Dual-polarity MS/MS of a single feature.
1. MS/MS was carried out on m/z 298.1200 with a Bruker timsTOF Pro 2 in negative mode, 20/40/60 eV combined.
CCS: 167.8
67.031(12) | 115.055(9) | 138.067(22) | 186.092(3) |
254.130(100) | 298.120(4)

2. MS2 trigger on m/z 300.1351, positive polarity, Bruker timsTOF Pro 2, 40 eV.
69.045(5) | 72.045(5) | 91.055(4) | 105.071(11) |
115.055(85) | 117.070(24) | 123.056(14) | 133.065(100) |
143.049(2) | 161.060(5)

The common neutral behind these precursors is 299.1273 from 298.1200 as [M-H]-; 299.1278 from 300.1351 as [M+H]+.
State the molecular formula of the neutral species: C16H17N3O3. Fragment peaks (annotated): from the [M-H]- precursor, 254.130 C15H16N3O-; 138.067 C6H8N3O-; 115.055 C9H7-; 67.031 C3H3N2-. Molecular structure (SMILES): O=C(CCn1cccn1)NC1CC(C(=O)O)c2ccccc21.
